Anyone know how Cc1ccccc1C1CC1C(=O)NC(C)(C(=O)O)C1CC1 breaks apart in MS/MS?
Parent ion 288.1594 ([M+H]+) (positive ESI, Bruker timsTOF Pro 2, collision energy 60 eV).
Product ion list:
mass/charge: 84.0809 91.0543 103.0546 105.0700 115.0546 116.0621 128.0624 129.0698 131.0859 141.0703 144.0576
INTENSITY: 26 277 20 35 999 483 44 60 67 218 677
Collision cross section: 171.0
